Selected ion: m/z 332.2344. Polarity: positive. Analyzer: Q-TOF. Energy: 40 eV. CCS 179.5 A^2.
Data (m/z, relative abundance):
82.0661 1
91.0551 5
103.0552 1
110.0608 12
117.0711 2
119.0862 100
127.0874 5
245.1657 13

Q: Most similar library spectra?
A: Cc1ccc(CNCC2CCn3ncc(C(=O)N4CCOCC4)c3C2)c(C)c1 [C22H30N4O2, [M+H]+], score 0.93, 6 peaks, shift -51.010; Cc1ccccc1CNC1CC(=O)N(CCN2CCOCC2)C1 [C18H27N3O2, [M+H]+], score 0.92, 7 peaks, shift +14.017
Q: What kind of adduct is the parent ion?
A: [M+H]+
Q: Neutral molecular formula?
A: C19H29N3O2
Q: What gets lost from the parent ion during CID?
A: C4H9NO (morpholine) to 245.1657
Q: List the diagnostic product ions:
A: 91.0551 = benzyl/tropylium
Q: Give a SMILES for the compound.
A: Cc1cccc(CNC2CC(=O)N(CCN3CCOCC3)C2)c1C
